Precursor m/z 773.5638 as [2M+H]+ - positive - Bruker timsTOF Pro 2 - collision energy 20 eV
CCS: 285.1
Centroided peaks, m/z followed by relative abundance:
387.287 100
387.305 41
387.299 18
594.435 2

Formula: C21H34N6O
